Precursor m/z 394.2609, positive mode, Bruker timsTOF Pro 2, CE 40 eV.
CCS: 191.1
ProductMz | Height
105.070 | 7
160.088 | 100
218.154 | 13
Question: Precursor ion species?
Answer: [M+H]+
Question: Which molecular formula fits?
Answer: C23H31N5O
Question: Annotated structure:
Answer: c1nc2c(cc1CNCc1ccccc1CN1CC(C)OC(C)C1)c(C)nn2C
